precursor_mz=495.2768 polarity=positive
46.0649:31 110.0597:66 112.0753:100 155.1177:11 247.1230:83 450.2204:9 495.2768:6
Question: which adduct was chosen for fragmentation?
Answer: [M+H]+
Question: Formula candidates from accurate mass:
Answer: C31H34N4O2 (+2.7 ppm), C15H40ClFN10O3S (+3.5 ppm), C23H44ClN2O5P (+3.8 ppm), C21H40F2N6OS2 (+4.5 ppm); 82 CHNOPSFCl formulas within 5 ppm
Question: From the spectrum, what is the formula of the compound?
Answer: C31H34N4O2
Question: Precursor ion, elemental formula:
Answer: C31H35N4O2+
Question: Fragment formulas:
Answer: 247.1230 C17H15N2+; 110.0597 C6H8NO+; 46.0649 C2H8N+
Question: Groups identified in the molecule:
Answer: amide; secondary amine; benzene ring; pyrazole
Question: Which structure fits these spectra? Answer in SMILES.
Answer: c1(C(=C(CC)c2ccccc2)c2ccc3[nH]ncc3c2)ccc(OCCNCC=CC(=O)N(C)C)cc1
Question: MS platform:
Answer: Orbitrap ID-X
Question: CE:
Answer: NCE 20%
